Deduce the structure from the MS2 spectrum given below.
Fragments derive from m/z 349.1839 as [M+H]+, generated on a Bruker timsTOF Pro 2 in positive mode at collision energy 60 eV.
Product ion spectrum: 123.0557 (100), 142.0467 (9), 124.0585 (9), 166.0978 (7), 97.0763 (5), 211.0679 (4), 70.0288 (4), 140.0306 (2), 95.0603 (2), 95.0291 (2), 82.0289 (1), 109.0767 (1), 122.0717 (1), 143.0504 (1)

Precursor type [M+H]+; M(neutral) = 349.1839 - 1.0073 = 348.1766 Da.
46 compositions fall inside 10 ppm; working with C18H22F2N4O (+1.3 ppm; RDBE 9).
Annotated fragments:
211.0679 C10H9F2N2O+, loss of C8H14N2
166.0978 C8H12N3O+, loss of C10H11F2N
142.0467 C7H6F2N+, loss of C11H17N3O
123.0557 C6H7N2O+, loss of C12H16F2N2
97.0763 C5H9N2+, loss of C13H14F2N2O
Substructures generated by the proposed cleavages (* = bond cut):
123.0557 *C(=O)c1cc(C)nn1C
97.0763 *c1cc(C)nn1C
It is 1-(2,4-difluorophenyl)-4-(1,3-dimethyl-1H-pyrazole-5-carbonyl)-5-methyl-1,4-diazepane, C18H22F2N4O; SMILES string c1(C)cc(C(=O)N2CCN(c3ccc(F)cc3F)CCC2C)n(C)n1.
